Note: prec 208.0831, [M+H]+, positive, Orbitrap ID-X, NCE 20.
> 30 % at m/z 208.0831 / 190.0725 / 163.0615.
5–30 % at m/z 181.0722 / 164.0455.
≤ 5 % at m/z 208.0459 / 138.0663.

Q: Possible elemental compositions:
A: C8H9N5O2 (+1.0 ppm), C8H17NOS2 (+3.2 ppm), C5H10FN5O3 (-4.6 ppm)
Q: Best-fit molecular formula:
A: C8H9N5O2
Q: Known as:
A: 1,3-dimethyl-5-(1H-1,2,4-triazol-1-yl)-1H-pyrazole-4-carboxylic acid
Q: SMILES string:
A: Cc1nn(C)c(-n2cncn2)c1C(=O)O
